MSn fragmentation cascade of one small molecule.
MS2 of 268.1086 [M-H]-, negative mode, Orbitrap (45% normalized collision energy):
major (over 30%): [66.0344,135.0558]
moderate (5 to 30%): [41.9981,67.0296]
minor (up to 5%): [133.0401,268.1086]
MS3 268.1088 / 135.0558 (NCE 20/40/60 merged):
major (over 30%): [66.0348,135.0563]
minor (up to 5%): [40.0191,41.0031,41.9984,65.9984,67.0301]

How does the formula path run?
C15H14N3O2-, minus C8H7NO gives C7H7N2O-
formula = C15H15N3O2
smiles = O=C(NCc1ccccc1)c1cc(=O)[nH]c(C2CC2)n1
